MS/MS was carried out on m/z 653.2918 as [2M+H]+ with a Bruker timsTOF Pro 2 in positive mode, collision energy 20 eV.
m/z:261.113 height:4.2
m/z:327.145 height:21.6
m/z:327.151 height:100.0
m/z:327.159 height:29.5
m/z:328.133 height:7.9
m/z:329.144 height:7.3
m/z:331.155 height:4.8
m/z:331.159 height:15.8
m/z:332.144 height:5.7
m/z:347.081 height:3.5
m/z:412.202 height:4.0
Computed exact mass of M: 326.1431
What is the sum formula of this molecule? C19H19FN2O2
Key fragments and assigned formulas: 327.151 C19H20FN2O2+
